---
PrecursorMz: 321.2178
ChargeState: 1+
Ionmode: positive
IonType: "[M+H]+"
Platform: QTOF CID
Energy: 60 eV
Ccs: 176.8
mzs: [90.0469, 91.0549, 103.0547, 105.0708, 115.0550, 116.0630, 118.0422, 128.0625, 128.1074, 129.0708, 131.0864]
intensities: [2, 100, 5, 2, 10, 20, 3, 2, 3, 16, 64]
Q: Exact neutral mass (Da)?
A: 320.2100
Q: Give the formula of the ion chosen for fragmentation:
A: C18H29N2O3+
Q: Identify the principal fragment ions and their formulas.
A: 131.0864 C10H11+, 116.0630 C9H8+, 91.0549 C7H7+
Q: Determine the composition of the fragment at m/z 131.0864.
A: C10H11+
Q: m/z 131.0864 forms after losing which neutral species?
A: C8H18N2O3
Q: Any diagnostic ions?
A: 91.0549 = benzyl/tropylium
Q: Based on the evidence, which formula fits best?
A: C18H28N2O3
Q: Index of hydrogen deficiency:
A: 6
Q: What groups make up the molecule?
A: amide, alcohol, tertiary amine, benzene ring, morpholine
Q: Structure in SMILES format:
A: CC(CNC(=O)C(CCCO)c1ccccc1)N1CCOCC1
Q: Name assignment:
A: 5-hydroxy-N-[2-(morpholin-4-yl)propyl]-2-phenylpentanamide
